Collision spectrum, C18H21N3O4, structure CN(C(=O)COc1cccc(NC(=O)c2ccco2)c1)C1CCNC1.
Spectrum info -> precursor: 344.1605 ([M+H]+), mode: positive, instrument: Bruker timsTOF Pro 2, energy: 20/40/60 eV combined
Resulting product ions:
mz,intensity,formula
68.050,60,C4H6N+
69.057,35,C4H7N+
70.065,93,C4H8N+
82.065,83,C5H8N+
85.076,25,C4H9N2+
95.013,345,C5H3O2+
101.108,47,C5H13N2+
148.040,36,C8H6NO2+
216.066,26,C12H10NO3+
316.129,25,C16H18N3O4+
344.161,999,C18H22N3O4+
Collision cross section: 178.1
